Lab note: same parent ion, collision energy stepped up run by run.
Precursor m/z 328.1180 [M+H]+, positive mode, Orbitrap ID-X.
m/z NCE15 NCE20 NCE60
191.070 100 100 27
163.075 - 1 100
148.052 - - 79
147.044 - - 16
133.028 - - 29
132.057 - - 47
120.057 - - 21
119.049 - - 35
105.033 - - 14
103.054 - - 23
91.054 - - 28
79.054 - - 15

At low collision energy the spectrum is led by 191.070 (C11H11O3+); at high energy, 163.075 (C10H11O2+) takes over.
1. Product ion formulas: 191.070 C11H11O3+, 163.075 C10H11O2+, 148.052 C9H8O2+, 147.044 C9H7O2+, 133.028 C8H5O2+, 132.057 C9H8O+, 120.057 C8H8O+, 119.049 C8H7O+
2. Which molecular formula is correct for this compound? C18H17NO5
3. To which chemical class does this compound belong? Cinnamic acid amides
4. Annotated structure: COc1ccc(C=CC(=O)Nc2ccccc2C(=O)O)cc1OC
5. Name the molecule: tranilast
